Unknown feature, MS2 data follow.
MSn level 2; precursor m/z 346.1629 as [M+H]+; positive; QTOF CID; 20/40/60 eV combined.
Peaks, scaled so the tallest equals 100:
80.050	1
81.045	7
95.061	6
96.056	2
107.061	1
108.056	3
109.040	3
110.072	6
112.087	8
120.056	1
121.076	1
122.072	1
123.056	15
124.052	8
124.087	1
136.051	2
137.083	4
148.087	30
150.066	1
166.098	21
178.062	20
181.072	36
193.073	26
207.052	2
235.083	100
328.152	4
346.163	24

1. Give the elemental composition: C15H19N7O3
2. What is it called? N-(1,3-dimethyl-1H-pyrazol-4-yl)-3-(1,3-dimethyl-2,6-dioxo-2,3,6,7-tetrahydro-1H-purin-7-yl)propanamide
3. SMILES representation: c12ncn(CCC(=O)Nc3cn(C)nc3C)c1c(=O)n(C)c(=O)n2C
